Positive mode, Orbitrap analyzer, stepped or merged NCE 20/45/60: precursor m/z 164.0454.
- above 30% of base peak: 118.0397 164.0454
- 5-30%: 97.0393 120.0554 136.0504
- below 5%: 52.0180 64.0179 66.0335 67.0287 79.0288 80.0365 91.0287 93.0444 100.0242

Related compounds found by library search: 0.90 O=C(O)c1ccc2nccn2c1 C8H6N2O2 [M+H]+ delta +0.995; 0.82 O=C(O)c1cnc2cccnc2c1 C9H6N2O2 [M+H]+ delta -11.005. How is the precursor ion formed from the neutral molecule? [M+H]+. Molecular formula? C7H5N3O2. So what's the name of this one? IMIDAZO[1,2-A]PYRIMIDINE-6-CARBOXYLIC ACID. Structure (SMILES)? O=C(O)c1cnc2nccn2c1.
